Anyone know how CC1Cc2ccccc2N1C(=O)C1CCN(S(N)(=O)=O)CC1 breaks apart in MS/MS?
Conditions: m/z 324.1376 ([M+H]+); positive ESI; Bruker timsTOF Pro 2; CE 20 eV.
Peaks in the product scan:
191.0492 / 100;
112.0762 / 47 <C6H10NO+>;
324.1384 / 46 <C15H22N3O3S+>;
163.0542 / 37;
134.0970 / 30 <C9H12N+>;
307.1120 / 20 <C15H19N2O3S+>;
245.1653 / 8 <C15H21N2O+>;
193.0458 / 6;
82.0651 / 4 <C5H8N+>;
243.1504 / 3 <C15H19N2O+>;
165.0506 / 2
CCS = 173.6
